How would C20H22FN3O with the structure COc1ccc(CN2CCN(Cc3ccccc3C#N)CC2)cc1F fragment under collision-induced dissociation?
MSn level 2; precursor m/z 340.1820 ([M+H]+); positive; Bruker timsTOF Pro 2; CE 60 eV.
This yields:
- 77.0387 (0.33) <C6H5+>;
- 91.0541 (0.06) <C7H7+>;
- 95.0294 (0.02) <C6H4F+>;
- 96.0372 (0.13) <C6H5F+>;
- 105.0338 (0.20) <C7H5O+>;
- 109.0450 (0.09) <C7H6F+>;
- 124.0323 (0.08);
- 139.0560 (1.00) <C8H8FO+>
Ion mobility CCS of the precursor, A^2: 180.4
